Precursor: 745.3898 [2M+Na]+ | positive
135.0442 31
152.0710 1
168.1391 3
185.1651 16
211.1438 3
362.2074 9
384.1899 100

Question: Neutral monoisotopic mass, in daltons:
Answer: 361.2002
Question: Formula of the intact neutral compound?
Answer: C19H27N3O4
Question: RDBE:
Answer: 8
Question: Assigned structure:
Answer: O=C(CC1CCCCC1)NCCNC(=O)NCc1ccc2c(c1)OCO2
Question: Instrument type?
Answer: Bruker timsTOF Pro 2
Question: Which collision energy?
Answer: 40 eV
Question: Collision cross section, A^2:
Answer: 272.3
